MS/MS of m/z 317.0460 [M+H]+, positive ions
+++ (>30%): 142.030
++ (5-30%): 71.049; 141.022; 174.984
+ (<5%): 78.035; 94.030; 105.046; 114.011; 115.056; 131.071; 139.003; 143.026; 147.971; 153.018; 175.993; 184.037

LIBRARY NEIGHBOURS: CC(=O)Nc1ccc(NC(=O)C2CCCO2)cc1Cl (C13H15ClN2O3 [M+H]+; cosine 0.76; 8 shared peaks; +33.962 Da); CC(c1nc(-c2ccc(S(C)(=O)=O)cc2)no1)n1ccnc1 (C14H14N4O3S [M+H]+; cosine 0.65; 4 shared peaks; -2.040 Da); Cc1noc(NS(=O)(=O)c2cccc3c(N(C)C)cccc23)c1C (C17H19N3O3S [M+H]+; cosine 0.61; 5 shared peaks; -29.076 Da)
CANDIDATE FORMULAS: C9H15ClFN2O5P (-1.2 ppm), C13H14Cl2N2O3 (+1.8 ppm), C8H16N2O7S2 (-3.7 ppm), C14H14F2O2S2 (-5.1 ppm), C14H17ClO2S2 (+9.1 ppm); 89 CHNOPSFCl formulas within 10 ppm
FORMULA: C13H14Cl2N2O3
FRAGMENTS: 174.984 C6H5Cl2N2+; 141.022 C6H6ClN2+; 71.049 C4H7O+
SMILES: Clc1cc(NC(C)=O)cc(Cl)c1NC(=O)C1CCCO1
INSTRUMENT: Bruker timsTOF Pro 2
COLLISION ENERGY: 60 eV
CCS: 169.0
